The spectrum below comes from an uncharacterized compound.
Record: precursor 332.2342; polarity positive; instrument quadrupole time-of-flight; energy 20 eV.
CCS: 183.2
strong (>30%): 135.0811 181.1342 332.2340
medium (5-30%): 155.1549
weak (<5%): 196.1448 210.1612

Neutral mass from [M+H]+: 332.2342 - 1.0073 = 331.2269 Da.
At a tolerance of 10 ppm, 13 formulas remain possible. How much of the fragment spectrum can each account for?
C12H29N9S +0.8 ppm, 100%
C19H29N3O2 +2.9 ppm, 100%
C14H30ClN7 +5.4 ppm, 100%
C12H26FN9O +7.5 ppm, 100%
C14H27F2N7 -8.1 ppm, 100%
Equal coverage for C19H29N3O2 and C12H29N9S in the MS/MS; the formula we report is C19H29N3O2 (+2.9 ppm, RDBE 7).
The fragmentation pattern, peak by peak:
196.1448 C10H18N3O+, loss of C9H12O
181.1342 C10H17N2O+, loss of C9H13NO
155.1549 C9H19N2+, loss of C10H11NO2
135.0811 C9H11O+, loss of C10H19N3O
Putative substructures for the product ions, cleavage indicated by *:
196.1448 *NC(=O)N1CCCC2CN(C)CCC21
181.1342 *C(=O)N1CCCC2CN(C)CCC21
155.1549 *N1CCCC2CN(C)CCC21
135.0811 *Cc1ccc(OC)c(C)c1
These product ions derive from COc1ccc(CNC(=O)N2CCCC3CN(C)CCC32)cc1C, molecular formula C19H29N3O2.
